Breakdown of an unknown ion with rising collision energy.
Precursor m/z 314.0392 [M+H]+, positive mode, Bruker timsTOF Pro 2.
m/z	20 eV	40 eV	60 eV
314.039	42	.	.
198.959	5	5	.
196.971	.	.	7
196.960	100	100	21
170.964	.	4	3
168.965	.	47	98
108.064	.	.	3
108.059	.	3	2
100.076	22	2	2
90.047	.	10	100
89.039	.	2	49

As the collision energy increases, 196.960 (C8H6BrO+) gives way to 90.047 (C7H6+) as the dominant ion.
{"fragments": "196.960 C8H6BrO+; 168.965 C7H6Br+; 100.076 C5H10NO+; 90.047 C7H6+; 89.039 C7H5+", "formula": "C13H16BrNO3", "name": "(3R,5S)-1-(2-bromo-5-methylbenzoyl)-5-(hydroxymethyl)pyrrolidin-3-ol", "smiles": "Cc1ccc(Br)c(C(=O)N2CC(O)CC2CO)c1"}
